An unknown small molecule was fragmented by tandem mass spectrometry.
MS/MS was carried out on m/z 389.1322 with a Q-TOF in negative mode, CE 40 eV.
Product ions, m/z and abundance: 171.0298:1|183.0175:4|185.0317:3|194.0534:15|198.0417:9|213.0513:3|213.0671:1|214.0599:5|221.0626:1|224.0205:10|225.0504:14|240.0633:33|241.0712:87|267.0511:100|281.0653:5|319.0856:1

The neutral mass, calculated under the [M-H]- assumption, is 389.1322 + 1.0073 = 390.1395 Da.
Elemental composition C18H17F3N6O (-5.4 ppm, RDBE 12), picked from 136 formulas within 10 ppm.
Diagnostic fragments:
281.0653 C12H8F3N4O-, loss of C6H8N2
267.0511 C11H6F3N4O-, loss of C7H10N2
241.0712 C10H8F3N4-, loss of C8H8N2O
214.0599 C9H7F3N3-, loss of C9H9N3O
194.0534 C9H6F2N3-, loss of C9H10FN3O
Give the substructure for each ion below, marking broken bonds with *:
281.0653 *CC(=O)Nc1cc(-c2n[nH]c(C)n2)cc(C(F)(F)F)c1
267.0511 *C(=O)Nc1cc(-c2n[nH]c(C)n2)cc(C(F)(F)F)c1
241.0712 *Nc1cc(-c2n[nH]c(C)n2)cc(C(F)(F)F)c1
214.0599 *c1cc(-c2n[nH]c(*)n2)cc(C(F)(F)F)c1
Annotation: c1(NC(=O)CCC2(CCC#C)N=N2)cc(-c2n[nH]c(C)n2)cc(C(F)(F)F)c1, C18H17F3N6O
